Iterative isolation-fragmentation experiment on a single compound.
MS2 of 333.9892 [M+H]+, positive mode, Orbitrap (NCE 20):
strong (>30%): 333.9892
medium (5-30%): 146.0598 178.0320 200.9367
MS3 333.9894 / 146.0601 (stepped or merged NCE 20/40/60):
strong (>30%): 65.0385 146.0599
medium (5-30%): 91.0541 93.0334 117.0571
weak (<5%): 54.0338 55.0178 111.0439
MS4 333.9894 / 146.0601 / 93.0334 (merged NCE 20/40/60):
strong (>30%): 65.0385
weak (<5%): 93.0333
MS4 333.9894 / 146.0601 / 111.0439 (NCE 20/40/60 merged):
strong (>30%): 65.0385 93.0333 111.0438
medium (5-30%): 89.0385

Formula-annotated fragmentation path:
C15H13BrNOS+, minus C6H5BrS gives C9H8NO+, minus C3H3N gives C6H5O+
Formula	C15H12BrNOS
Smiles	Brc1ccc(SCCc2nc3ccccc3o2)cc1
